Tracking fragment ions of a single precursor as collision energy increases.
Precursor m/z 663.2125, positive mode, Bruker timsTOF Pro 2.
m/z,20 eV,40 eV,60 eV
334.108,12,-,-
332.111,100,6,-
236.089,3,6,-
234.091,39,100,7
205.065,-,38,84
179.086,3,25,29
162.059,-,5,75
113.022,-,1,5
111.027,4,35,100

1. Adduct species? [2M+H]+
2. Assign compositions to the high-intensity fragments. 162.059 C6H12NO2S+; 111.027 C6H7S+
3. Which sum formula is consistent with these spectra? C13H21N3O3S2
4. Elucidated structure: C1CCC(NC(=O)NCc2sccc2C)CN1S(C)(=O)=O
